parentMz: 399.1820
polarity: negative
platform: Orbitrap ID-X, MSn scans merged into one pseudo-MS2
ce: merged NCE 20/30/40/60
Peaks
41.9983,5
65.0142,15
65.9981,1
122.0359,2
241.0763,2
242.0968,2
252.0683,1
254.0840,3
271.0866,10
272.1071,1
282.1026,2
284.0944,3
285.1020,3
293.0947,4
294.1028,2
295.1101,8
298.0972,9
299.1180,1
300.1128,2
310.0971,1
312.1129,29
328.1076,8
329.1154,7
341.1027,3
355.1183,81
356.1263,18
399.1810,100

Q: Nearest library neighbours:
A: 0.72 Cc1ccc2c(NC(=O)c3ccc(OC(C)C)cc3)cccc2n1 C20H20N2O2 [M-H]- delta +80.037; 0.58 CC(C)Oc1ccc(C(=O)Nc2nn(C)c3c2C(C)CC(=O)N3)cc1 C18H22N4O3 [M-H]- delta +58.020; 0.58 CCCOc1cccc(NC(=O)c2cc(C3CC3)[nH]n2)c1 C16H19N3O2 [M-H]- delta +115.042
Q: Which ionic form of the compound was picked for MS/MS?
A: [M-H]-
Q: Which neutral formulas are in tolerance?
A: C15H30ClFN4O5 (+1.0 ppm), C24H24N4O2 (-1.6 ppm), C11H29ClN10O2S (+2.1 ppm), C18H29ClN4O4 (+3.9 ppm); 51 CHNOPSFCl formulas within 5 ppm
Q: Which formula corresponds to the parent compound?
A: C24H24N4O2
Q: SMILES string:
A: Cc1[nH]nc2c1C(c1cc(CO)cc(-c3ccccc3)c1)(C(C)C)C(C#N)=C(N)O2
Q: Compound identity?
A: SHIN1
